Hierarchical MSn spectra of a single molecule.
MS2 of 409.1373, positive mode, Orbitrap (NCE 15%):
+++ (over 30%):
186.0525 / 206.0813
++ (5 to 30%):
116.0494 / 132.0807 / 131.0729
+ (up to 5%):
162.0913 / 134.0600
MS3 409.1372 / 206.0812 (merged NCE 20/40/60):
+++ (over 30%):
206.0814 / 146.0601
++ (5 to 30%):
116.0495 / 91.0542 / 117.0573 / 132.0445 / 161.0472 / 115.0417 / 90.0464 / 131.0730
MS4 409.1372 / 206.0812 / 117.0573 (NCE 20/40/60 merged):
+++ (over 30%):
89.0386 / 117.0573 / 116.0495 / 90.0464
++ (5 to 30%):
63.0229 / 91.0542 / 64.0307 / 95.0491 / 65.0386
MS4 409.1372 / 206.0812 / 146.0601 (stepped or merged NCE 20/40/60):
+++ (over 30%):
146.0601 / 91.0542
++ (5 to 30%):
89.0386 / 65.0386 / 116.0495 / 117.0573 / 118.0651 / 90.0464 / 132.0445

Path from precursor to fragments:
C20H20F3N2O4+, minus C9H8F3NO gives C11H12NO3+, minus C3H5O3 gives C8H7N+
C20H20F3N2O4+, minus C9H8F3NO gives C11H12NO3+, minus C2H4O2 gives C9H8NO+
1. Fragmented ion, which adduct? [M+H]+
2. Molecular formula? C20H19F3N2O4
3. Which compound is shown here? Trifloxystrobin
4. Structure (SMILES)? CON=C(C(=O)OC)c1ccccc1CON=C(C)c1cccc(C(F)(F)F)c1
